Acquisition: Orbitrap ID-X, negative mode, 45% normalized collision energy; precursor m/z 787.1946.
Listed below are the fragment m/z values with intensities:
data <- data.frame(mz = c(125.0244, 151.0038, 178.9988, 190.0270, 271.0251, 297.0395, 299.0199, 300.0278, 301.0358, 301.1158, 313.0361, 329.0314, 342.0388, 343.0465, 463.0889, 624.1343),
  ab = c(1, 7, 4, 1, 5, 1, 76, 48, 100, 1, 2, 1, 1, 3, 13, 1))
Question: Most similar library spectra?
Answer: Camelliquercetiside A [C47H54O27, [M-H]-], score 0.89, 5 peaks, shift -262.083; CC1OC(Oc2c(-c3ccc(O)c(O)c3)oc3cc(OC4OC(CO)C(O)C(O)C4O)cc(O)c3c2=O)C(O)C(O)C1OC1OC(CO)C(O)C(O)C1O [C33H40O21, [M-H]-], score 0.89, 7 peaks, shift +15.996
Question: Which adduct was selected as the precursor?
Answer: [M-H]-
Question: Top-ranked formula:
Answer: C33H40O22
Question: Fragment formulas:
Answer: 463.0889 C21H19O12-; 301.0358 C15H9O7-; 300.0278 C15H8O7-; 299.0199 C15H7O7-; 151.0038 C7H3O4-
Question: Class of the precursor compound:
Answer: Phenylpropanoids and polyketides > Flavonoids
Question: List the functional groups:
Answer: phenol, alcohol, glycoside, benzene ring
Question: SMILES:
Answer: C1(O)C(O)C(CO)OC(OCC2OC(Oc3cc(O)c4c(=O)c(OC5OC(CO)C(O)C(O)C5O)c(-c5ccc(O)c(O)c5)oc4c3)C(O)C(O)C2O)C1O
Question: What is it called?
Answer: Quercetin 3-O-beta-D-glucose-7-O-beta-D-gentiobioside
Question: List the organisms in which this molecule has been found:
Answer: Gleditsia triacanthos
